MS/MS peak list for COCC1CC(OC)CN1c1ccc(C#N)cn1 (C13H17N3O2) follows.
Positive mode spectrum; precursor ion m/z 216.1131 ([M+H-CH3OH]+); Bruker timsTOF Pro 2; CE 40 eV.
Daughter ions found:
- big peaks (30-100%): 103.0294 [C6H3N2+] / 144.0558 [C8H6N3+]
- mid-size peaks (5-30%): 80.0497 [C5H6N+] / 105.0452 [C6H5N2+] / 132.0559 [C7H6N3+] / 142.0527 [C9H6N2+] / 156.0550 [C9H6N3+] / 160.0500 [C8H6N3O+] / 169.0633 / 184.0875 [C11H10N3+]
- small peaks (0-5%): 76.0183 [C5H2N+] / 119.0480 / 130.0403 [C7H4N3+] / 143.0612 [C9H7N2+] / 157.0780 [C10H9N2+] / 182.0709 [C11H8N3+] / 216.1142 [C12H14N3O+]
